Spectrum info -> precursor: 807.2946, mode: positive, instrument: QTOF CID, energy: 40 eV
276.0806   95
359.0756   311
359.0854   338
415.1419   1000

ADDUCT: [2M+Na]+
FORMULA: C18H24N4O4S
PRECURSOR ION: C36H48N8NaO8S2+
SMILES: CC(C)(C)OC(=O)NCc1ccc2c(c1)CCC2NS(=O)(=O)c1cn[nH]c1
